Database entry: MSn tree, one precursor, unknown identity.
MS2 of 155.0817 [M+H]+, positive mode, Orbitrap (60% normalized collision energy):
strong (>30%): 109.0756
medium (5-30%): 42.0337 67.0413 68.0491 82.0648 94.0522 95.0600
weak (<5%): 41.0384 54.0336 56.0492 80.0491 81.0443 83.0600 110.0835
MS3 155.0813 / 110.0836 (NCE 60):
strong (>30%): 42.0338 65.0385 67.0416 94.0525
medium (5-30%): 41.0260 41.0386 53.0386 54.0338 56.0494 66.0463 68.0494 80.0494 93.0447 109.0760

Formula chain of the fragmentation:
C7H11N2O2+, minus CHO2 gives C6H10N2+
{"formula": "C7H10N2O2", "smiles": "CC(C(=O)O)c1ccnn1C", "name": "2-(1-methyl-1H-pyrazol-5-yl)propanoic acid"}
